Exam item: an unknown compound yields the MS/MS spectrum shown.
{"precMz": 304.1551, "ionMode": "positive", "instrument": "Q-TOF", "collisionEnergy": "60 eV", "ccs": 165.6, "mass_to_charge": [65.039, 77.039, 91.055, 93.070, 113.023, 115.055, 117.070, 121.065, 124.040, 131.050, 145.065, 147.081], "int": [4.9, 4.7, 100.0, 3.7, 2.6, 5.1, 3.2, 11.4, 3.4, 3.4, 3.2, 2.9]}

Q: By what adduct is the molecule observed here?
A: [M+H]+
Q: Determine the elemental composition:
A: C17H21NO4
Q: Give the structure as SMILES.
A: COc1ccccc1CC1CCCN1C(=O)C1CC1C(=O)O
